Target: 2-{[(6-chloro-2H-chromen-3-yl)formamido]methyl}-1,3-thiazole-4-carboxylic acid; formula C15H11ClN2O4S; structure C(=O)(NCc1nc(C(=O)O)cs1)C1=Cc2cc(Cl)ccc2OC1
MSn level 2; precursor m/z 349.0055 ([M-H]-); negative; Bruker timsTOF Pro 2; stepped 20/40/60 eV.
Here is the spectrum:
intense [30-100%] | 165.013,193.007,305.017
moderate [5-30%] | 111.002,119.024,126.996,132.033,177.014,232.018,243.033,263.990,271.029,277.021,289.994
faint [0-5%] | 231.033,259.028
CCS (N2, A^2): 179.6
